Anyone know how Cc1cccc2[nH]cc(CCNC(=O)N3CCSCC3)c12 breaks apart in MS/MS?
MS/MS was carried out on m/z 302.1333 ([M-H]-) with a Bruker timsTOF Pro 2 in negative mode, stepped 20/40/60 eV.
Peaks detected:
**>30%** 173.108 [C11H13N2-] 242.130 [C14H16N3O-] 302.134 [C16H20N3OS-]
**5-30%** 102.038 [C4H8NS-] 199.088 [C12H11N2O-]
**<5%** 268.145 [C16H18N3O-]
